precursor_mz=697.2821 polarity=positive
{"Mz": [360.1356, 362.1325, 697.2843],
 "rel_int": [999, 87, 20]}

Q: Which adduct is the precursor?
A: [2M+Na]+
Q: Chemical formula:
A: C16H23N3O3S
Q: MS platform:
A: Bruker timsTOF Pro 2
Q: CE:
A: 20 eV
Q: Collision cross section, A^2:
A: 256.7
